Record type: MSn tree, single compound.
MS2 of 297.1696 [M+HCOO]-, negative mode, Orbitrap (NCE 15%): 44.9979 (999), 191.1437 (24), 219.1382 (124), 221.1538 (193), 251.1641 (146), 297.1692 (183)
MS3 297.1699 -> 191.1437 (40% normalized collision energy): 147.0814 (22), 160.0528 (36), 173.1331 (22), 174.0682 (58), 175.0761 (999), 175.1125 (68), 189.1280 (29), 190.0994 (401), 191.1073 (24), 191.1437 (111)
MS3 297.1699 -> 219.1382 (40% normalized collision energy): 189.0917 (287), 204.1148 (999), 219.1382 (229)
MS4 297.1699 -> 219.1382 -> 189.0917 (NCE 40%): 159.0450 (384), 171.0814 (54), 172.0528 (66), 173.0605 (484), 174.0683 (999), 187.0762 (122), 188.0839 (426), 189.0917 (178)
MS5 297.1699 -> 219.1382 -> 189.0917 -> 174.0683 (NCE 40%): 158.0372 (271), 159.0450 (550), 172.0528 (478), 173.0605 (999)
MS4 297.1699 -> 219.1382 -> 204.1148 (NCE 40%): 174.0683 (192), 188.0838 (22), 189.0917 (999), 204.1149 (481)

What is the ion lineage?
C16H25O5- -(C3H6O4)-> C13H19O-
C16H25O5- -(C2H6O3)-> C14H19O2- -(C2H6)-> C12H13O2- -(CH3)-> C11H10O2-
C16H25O5- -(C2H6O3)-> C14H19O2- -(CH3)-> C13H16O2-
- What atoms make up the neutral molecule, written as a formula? C15H24O3
- What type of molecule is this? Organic oxygen compounds > Organooxygen compounds > Carbonyl compounds
- Elucidated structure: CC1=CC(=O)C2C(C)(C)CCCC2(C)C1(O)CO
- What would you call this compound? 9alpha,11-Dihydroxydrim-7-en-6-one
